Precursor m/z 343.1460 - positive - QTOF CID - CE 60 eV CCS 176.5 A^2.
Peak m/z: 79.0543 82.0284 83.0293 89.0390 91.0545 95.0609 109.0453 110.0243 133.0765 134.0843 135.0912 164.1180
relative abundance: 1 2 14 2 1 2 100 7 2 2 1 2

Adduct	[M+H]+
Neutral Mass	342.1380
Formula	C19H19FN2O3
Diagnostic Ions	109.0453 = fluorobenzyl
Smiles	CN(Cc1cccc(F)c1)C(=O)CN1C(=O)C2C3C=CC(C3)C2C1=O
